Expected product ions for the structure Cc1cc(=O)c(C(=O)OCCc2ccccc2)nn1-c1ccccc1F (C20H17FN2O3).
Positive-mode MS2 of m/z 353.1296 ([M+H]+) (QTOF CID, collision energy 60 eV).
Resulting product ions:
# MZ | I | Ion
77.039 | 55 | C6H5+
79.055 | 43 | C6H7+
101.039 | 2 | 
103.055 | 37 | 
105.071 | 100 | 
107.030 | 4 | 
128.050 | 5 | 
133.033 | 3 | 
134.041 | 11 | 
136.057 | 4 | 
148.056 | 7 | 
155.062 | 2 | 
160.044 | 38 | C9H5FN2+
173.052 | 2 | C10H6FN2+
174.059 | 3 | C10H7FN2+
203.062 | 16 | C11H8FN2O+
